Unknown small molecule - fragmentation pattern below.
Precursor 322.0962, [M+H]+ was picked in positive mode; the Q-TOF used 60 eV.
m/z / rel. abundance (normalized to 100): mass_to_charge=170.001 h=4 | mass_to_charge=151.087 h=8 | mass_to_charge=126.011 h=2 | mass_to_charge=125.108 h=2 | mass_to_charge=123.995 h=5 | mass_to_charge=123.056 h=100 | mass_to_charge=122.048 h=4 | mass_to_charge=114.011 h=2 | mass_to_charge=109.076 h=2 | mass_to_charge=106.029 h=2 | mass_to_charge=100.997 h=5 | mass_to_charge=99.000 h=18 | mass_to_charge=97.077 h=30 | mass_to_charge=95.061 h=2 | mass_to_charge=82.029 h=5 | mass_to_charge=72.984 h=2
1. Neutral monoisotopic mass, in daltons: 321.0880
2. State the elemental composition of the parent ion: C15H17ClN3O3+
3. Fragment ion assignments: 151.087 C8H11N2O+; 123.056 C6H7N2O+; 97.077 C5H9N2+
4. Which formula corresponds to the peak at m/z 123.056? C6H7N2O+
5. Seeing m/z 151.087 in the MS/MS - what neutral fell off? C7H6ClNO2
6. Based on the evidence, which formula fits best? C15H16ClN3O3
7. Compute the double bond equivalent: 9
8. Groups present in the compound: carboxylic acid; amide; benzene ring; pyrazole; aryl chloride
9. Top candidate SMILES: c1(Cl)cc(NC(=O)c2c(C)nn(CC)c2C)cc(C(=O)O)c1
